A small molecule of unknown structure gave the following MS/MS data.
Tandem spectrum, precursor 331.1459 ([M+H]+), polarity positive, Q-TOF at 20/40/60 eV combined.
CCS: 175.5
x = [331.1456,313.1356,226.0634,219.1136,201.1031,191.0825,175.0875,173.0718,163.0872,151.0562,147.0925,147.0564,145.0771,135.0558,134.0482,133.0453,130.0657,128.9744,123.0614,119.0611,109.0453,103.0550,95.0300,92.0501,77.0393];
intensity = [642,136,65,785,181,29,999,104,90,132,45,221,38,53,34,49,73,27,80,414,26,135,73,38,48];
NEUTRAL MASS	330.1380
PRECURSOR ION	C18H20FN2O3+
NEUTRAL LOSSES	H2O (water) to 313.1356
FORMULA	C18H19FN2O3
GROUPS	alcohol, benzene ring, imidazole, aryl fluoride
SMILES	Fc1ccc(OCC(O)Cn2c(=O)n(CC)c3ccccc32)cc1
